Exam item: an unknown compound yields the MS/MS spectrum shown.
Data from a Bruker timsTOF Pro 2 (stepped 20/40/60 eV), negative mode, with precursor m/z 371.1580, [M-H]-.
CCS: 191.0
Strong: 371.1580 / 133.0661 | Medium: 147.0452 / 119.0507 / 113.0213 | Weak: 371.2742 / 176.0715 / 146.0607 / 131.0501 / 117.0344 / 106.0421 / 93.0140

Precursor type [M-H]-; M(neutral) = 371.1580 + 1.0073 = 372.1653 Da.
Taking C21H22F2N2O2 from the 82 candidates at 10 ppm (+0.9 ppm error, RDBE 11).
Observed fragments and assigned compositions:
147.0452 C9H7O2-, loss of C12H14F2N2
146.0607 C9H8NO-, loss of C12H13F2NO
133.0661 C9H9O-, loss of C12H12F2N2O
119.0507 C8H7O-, loss of C13H14F2N2O
113.0213 C6H3F2-, loss of C15H18N2O2
Our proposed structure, CN1CCC(NC(=O)C2COc3ccccc3C2)C1c1ccc(F)c(F)c1, matches the formula C21H22F2N2O2.
